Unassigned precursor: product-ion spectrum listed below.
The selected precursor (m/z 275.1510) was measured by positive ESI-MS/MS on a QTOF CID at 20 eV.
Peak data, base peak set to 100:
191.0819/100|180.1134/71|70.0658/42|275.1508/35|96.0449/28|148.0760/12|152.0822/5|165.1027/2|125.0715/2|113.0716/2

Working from [M+H]+: M = 275.1510 - 1.0073 = 274.1437 Da.
Mass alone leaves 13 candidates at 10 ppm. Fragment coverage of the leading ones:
C11H19FN4O3 -1.4 ppm, 42%
C14H18N4O2 +2.7 ppm, 84%
C11H22N4O2S -9.6 ppm, 42%
Scoring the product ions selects C14H18N4O2 (mass error +2.7 ppm, RDBE 8).
Working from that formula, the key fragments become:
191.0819 C10H11N2O2+, loss of C4H8N2
180.1134 C9H14N3O+, loss of C5H5NO
152.0822 C7H10N3O+, loss of C7H9NO
148.0760 C9H10NO+, loss of C5H9N3O
96.0449 C5H6NO+, loss of C9H13N3O
70.0658 C4H8N+, loss of C10H11N3O2; pyrrolinium (proline/pyrrolidine immonium)
These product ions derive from CC(C#N)CNC(=O)N1CCC(Oc2ccccn2)C1, molecular formula C14H18N4O2.
